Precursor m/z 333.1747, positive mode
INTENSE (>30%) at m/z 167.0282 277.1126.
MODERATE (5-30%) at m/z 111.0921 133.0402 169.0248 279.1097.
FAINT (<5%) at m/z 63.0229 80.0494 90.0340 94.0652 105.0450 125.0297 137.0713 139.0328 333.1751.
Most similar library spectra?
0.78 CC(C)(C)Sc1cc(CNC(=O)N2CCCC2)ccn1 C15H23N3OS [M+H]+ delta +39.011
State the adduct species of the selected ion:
[M+H]+
Top-ranked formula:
C17H24N4OS
Give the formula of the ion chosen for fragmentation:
C17H25N4OS+
Which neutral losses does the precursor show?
C4H8 (butene) to 277.1126
Deduced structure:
CC(C)(C)Sc1cc(CNC(=O)N2CCC(C#N)CC2)ccn1
Which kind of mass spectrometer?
Bruker timsTOF Pro 2
Collision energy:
stepped 20/40/60 eV
CCS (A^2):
177.9
